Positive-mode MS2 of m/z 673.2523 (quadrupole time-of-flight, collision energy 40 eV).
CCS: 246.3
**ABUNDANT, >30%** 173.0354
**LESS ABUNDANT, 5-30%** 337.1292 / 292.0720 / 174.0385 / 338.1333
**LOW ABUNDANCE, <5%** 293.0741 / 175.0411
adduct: [2M+H]+
formula: C18H16N4O3
fragments: 337.1292 C18H17N4O3+, 292.0720 C16H10N3O3+, 173.0354 C9H5N2O2+
groups: amide; benzene ring; pyridine; pyrimidine
smiles: CN(C)C(=O)c1cccc(NC(=O)c2cnc3ccccn3c2=O)c1
